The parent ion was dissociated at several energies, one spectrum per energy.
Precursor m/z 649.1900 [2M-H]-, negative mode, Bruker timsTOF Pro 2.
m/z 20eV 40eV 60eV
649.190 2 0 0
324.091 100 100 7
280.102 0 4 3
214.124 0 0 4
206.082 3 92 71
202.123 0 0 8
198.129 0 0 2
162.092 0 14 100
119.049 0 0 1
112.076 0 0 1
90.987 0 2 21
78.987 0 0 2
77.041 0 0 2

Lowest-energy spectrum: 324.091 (C15H18NO5S-) on top. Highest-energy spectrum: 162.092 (C10H12NO-) on top.
Assigned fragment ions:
324.091 C15H18NO5S-; 206.082 C11H12NO3-; 162.092 C10H12NO-; 90.987 C2H3O2S-
Candidate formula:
C15H19NO5S
Report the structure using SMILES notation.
CCCN(C(=O)c1cccc(C(=O)O)c1)C1CCS(=O)(=O)C1
